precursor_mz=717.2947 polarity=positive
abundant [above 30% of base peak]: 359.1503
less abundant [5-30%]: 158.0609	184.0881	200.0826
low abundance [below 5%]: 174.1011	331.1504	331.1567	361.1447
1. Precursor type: [2M+H]+
2. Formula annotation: C21H18N4O2
3. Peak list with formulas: 359.1503 C21H19N4O2+; 200.0826 C11H10N3O+; 184.0881 C11H10N3+; 174.1011 C10H12N3+; 158.0609 C10H8NO+
4. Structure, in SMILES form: Cc1ccc(-c2cc(C(=O)Nc3cccc(-c4nccn4C)c3)on2)cc1
5. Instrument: Bruker timsTOF Pro 2
6. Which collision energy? stepped 20/40/60 eV
7. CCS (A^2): 270.3
